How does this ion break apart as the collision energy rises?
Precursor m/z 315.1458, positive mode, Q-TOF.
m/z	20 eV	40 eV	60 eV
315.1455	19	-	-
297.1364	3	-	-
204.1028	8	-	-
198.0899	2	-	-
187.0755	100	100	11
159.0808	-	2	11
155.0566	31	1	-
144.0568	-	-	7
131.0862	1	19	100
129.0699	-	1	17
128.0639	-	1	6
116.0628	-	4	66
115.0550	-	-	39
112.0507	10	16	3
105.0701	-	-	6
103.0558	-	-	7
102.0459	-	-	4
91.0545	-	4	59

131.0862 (C10H11+) becomes the base peak at high energy, while 187.0755 (C12H11O2+) holds that role at low energy.
Q: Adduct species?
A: [M+H]+
Q: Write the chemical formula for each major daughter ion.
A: 187.0755 C12H11O2+, 159.0808 C11H11O+, 155.0566 C5H7N4O2+, 131.0862 C10H11+, 129.0699 C10H9+, 116.0628 C9H8+, 115.0550 C9H7+, 112.0507 C4H6N3O+
Q: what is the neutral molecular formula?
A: C16H18N4O3
Q: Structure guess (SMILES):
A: Cc1ccc(C)c2c(C)c(C(=O)NCCc3n[nH]c(=O)[nH]3)oc12
